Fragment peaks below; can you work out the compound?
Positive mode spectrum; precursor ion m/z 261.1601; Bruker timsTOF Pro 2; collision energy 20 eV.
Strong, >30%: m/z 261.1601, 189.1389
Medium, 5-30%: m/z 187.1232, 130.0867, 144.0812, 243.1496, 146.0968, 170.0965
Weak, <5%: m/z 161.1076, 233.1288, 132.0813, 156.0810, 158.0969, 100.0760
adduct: [M+H]+
neutral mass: 260.1525
precursor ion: C15H21N2O2+
fragments: 243.1496 C15H19N2O+, 189.1389 C12H17N2+, 187.1232 C12H15N2+, 170.0965 C12H12N+, 161.1076 C10H13N2+, 146.0968 C10H12N+, 144.0812 C10H10N+, 130.0867 C6H12NO2+
neutral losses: H2O (water) to 243.1496, C3H6O2 (C3H6O2 (methyl acetate or propionic acid)) to 187.1232
formula: C15H20N2O2
rdbe: 7
groups: amide; alcohol; aniline nitrogen; benzene ring
smiles: CC(O)C(=O)N1CCCN2c3ccccc3CC2C1
